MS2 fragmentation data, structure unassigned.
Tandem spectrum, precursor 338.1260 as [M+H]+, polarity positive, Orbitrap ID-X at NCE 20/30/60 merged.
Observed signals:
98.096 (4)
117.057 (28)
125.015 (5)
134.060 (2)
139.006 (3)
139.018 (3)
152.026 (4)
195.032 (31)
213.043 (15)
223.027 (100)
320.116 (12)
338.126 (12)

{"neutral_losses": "H2O (water) to 320.116", "formula": "C16H20ClN3O3", "smiles": "CC1CCN(C(=O)c2cc(N3CCNC3=O)ccc2Cl)CC1O"}
